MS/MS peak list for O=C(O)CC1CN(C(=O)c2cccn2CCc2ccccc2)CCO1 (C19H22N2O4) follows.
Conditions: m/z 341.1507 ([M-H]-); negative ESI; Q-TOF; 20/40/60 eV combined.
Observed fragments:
m/z (Th)	RelativeIntensity
66.036	36
110.025	100
135.056	3
153.068	24
163.087	3
193.099	50
214.088	94
341.151	73
